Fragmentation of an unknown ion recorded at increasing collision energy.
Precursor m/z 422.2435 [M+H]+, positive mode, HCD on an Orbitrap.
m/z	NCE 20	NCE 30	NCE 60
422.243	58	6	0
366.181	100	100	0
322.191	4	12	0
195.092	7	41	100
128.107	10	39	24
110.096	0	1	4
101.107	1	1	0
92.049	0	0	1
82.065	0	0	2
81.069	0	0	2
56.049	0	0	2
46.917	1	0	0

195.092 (C13H11N2+) becomes the base peak at high energy, while 366.181 (C21H24N3O3+) holds that role at low energy.
Fragments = 366.181 C21H24N3O3+; 322.191 C20H24N3O+; 195.092 C13H11N2+; 128.107 C7H14NO+
Formula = C25H31N3O3
Smiles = c12ccccc1n(C(CO)C1CCN(C(=O)OC(C)(C)C)CC1)c(-c1ccccc1)n2
